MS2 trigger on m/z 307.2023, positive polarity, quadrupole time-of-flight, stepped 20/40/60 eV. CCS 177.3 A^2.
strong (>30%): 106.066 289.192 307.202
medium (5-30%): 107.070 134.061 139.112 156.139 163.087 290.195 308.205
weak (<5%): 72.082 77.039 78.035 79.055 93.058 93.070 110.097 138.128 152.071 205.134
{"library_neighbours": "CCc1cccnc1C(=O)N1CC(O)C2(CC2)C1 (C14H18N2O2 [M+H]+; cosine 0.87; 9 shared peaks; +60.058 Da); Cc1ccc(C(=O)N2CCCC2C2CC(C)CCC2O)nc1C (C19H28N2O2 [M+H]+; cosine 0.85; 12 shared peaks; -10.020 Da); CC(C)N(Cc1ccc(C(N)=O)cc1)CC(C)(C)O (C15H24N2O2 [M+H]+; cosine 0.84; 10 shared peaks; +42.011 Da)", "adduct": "[M+H]+", "formula": "C17H26N2O3", "groups": "amide, alcohol, pyridine", "smiles": "CC(C)(CNC(=O)CCc1ccncc1)C1(O)CCCOC1"}
